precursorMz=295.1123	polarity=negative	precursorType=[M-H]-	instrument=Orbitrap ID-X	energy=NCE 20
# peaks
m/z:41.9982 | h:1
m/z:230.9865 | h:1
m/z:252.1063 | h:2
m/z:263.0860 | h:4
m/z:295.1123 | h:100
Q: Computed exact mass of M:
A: 296.1195
Q: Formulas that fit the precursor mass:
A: C14H20N2O3S (+0.4 ppm), C13H22ClFO4 (+1.7 ppm), C22H16O (-1.8 ppm), C14H18ClFN4 (-2.8 ppm), C15H13FN6 (+3.4 ppm); 15 CHNOPSFCl formulas within 5 ppm
Q: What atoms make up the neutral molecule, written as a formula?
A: C14H20N2O3S
Q: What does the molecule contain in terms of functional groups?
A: amide, methoxy, thiophene
Q: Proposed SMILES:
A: COC1(C(=O)Nc2csc(C(N)=O)c2)CCCCCC1
